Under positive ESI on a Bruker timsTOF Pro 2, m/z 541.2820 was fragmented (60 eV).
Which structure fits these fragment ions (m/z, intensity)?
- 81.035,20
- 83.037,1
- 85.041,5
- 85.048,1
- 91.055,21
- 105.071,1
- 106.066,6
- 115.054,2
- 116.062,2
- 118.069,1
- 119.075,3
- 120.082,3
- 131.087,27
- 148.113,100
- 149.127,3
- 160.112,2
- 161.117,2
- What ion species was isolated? [2M+H]+
- State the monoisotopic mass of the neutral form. 270.1368
- Formula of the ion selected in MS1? C32H37N4O4+
- Write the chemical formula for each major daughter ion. 148.113 C10H14N+, 131.087 C10H11+, 91.055 C7H7+, 85.041 C3H5N2O+, 81.035 C5H5O+
- What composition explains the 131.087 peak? C10H11+
- What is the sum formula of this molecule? C16H18N2O2
- rdbe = 9
- Can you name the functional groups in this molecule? urea, benzene ring, furan
- What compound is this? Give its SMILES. C(NC(=O)NCC1(c2ccccc2)CC1)c1ccco1
- Identified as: 1-[(furan-2-yl)methyl]-3-[(1-phenylcyclopropyl)methyl]urea
